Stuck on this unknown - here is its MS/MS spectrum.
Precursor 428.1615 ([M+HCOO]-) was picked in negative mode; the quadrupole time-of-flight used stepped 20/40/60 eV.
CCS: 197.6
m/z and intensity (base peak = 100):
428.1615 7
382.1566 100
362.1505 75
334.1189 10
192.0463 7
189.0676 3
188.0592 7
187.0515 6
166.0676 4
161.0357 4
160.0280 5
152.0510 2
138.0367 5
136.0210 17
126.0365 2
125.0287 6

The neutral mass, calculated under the [M+HCOO]- assumption, is 428.1615 - 44.9982 = 383.1633 Da.
A 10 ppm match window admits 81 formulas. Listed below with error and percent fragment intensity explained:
C24H21N3O2 -0.2 ppm, 100%
C14H19F2N9O2 +0.8 ppm, 100%
C17H21N9S -2.0 ppm, 100%
C19H22ClN7 +2.0 ppm, 100%
C21H22FN3O3 -3.2 ppm, 100%
Explained-intensity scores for C21H22FN3O3 and C24H21N3O2 are indistinguishable; the molecular formula is C21H22FN3O3 (-3.2 ppm, RDBE 12).
Peak-by-peak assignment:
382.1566 C21H21FN3O3-, loss of formic acid from the adduct (CH2O2)
362.1505 C21H20N3O3-, loss of CH3FO2
334.1189 C19H16N3O3-, loss of C3H7FO2
192.0463 C10H7FNO2-, loss of C12H16N2O3
136.0210 C7H3FNO-, loss of C15H20N2O4
Parts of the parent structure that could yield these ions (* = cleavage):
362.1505 *c1cccc2c1N(CC(=O)NCc1cccc(C(=O)NC3CC3)c1)CCO2
192.0463 *C(=O)CN1CCOc2cccc(F)c21
Candidate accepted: O=C(CN1CCOc2cccc(F)c21)NCc1cccc(C(=O)NC2CC2)c1, C21H22FN3O3.
